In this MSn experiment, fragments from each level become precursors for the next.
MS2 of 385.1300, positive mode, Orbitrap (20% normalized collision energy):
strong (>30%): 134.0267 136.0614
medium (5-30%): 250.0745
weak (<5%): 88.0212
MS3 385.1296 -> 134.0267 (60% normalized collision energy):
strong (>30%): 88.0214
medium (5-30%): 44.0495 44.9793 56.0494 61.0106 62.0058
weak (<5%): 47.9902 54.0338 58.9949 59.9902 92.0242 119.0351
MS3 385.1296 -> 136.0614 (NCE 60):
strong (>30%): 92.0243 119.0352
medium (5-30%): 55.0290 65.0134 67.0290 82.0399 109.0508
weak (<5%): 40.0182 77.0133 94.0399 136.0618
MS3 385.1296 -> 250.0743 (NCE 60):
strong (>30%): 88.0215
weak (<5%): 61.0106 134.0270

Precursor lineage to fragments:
C14H21N6O5S+ -(C10H13N5O3)-> C4H8NO2S+
C14H21N6O5S+ -(C9H15NO5S)-> C5H6N5+
C14H21N6O5S+ -(C5H5N5)-> C9H16NO5S+
adduct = [M+H]+
formula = C14H20N6O5S
np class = Carbohydrates > Nucleosides
smiles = OC(=O)C(N)CCSCC1OC(n2cnc3c(N)ncnc32)C(O)C1O
name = S-adenosylhomocysteine
main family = Hominidae
